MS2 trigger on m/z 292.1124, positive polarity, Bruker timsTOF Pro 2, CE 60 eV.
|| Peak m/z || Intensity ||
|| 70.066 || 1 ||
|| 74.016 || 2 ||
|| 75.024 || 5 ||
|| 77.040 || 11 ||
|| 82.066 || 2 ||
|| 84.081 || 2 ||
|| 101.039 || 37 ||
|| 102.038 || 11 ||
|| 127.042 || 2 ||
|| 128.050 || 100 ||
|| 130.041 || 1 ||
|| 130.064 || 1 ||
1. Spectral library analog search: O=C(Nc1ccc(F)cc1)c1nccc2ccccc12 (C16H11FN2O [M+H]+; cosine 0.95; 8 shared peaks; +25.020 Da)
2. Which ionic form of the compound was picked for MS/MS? [M+H]+
3. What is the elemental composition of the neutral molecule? C14H17N3O2S
4. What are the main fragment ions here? 128.050 C9H6N+; 102.038 C4H8NS+; 77.040 C6H5+
5. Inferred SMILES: NCC1CCCN1S(=O)(=O)c1cccc2ncccc12
